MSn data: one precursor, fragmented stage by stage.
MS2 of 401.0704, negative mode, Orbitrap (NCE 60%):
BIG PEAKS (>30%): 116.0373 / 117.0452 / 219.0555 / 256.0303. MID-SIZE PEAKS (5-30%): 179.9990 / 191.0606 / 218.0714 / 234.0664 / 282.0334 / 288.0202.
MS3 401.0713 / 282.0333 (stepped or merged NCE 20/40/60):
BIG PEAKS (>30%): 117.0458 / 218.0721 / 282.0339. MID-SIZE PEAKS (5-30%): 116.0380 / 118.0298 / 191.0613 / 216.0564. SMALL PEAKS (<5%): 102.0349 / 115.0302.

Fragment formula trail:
C21H13N4O3S-, minus C7H5NO gives C14H8N3O2S-
Question: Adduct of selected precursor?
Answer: [M-H]-
Question: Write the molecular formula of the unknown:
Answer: C21H14N4O3S
Question: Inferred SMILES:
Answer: N#Cc1ccc(NS(=O)(=O)c2cccc(-c3nc(-c4ccccc4)no3)c2)cc1
Question: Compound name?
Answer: N-(4-CYANOPHENYL)-3-(3-PHENYL-1,2,4-OXADIAZOL-5-YL)BENZENE-1-SULFONAMIDE
